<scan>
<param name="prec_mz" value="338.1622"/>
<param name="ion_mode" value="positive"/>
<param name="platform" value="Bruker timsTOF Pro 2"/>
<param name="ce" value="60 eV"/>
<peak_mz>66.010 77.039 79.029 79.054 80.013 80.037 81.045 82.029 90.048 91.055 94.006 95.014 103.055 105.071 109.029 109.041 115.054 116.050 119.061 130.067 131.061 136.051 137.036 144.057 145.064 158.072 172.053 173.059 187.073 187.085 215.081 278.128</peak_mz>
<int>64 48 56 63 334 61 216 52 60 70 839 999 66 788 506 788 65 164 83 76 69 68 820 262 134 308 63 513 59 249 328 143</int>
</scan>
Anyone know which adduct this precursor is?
[M+H]+
Neutral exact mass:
337.1539
Calculated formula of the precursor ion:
C18H20N5O2+
Give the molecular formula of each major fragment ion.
137.036 C6H5N2O2+, 109.041 C5H5N2O+, 105.071 C8H9+, 81.045 C4H5N2+, 80.013 C4H2NO+
Calculated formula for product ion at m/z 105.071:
C8H9+
Anyone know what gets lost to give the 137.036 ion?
C12H15N3
Notable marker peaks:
91.055 = benzyl/tropylium
Composition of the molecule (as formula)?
C18H19N5O2
Rings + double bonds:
12
What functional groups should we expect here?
amide, benzene ring, pyrazole
Propose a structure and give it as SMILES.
Cc1ccccc1CCc1cc(NC(=O)c2ccc(=O)n(C)n2)[nH]n1
